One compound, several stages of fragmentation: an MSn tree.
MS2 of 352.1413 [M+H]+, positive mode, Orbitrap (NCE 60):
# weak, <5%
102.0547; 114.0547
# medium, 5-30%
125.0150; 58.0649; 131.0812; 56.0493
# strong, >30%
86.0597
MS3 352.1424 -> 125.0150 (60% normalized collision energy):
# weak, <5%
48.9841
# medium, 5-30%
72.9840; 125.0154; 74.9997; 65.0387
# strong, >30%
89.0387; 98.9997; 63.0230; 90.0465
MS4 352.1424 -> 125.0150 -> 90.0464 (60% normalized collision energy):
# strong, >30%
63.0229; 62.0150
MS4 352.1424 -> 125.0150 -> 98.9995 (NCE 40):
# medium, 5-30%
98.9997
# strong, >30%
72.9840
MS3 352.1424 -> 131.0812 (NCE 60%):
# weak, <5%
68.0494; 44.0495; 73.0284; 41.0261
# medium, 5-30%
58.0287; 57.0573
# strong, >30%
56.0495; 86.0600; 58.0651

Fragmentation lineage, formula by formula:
C17H23ClN3O3+ -(C10H17N3O3)-> C7H6Cl+ -(Cl)-> C7H6+
C17H23ClN3O3+ -(C10H17N3O3)-> C7H6Cl+ -(C2H2)-> C5H4Cl+
C17H23ClN3O3+ -(C12H12ClNO)-> C5H11N2O2+
Elemental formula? C17H22ClN3O3. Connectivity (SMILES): C1COC(C(N)=O)CN1C(=O)NCC1(c2ccc(Cl)cc2)CCC1.
